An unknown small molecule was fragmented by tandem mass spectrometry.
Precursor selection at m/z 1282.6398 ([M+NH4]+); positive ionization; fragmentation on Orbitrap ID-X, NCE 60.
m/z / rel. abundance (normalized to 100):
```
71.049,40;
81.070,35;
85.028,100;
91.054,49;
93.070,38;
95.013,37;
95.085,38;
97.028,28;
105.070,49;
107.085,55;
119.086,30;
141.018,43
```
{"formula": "C60H96O28", "rdbe": "13", "groups": "carboxylic acid; ester; alcohol; glycoside", "smiles": "CC(=O)OC1C(OC(=O)C(C)C)C2(CO)C(CC1(C)C)C1=CCC3C4(C)CCC(OC5OC(C)C(OC6OC(C(=O)O)C(O)C(OC7OC(CO)C(O)C(O)C7OC7OC(CO)C(O)C(O)C7O)C6O)C(O)C5O)C(C)(C)C4CCC3(C)C1(C)C(O)C2O"}
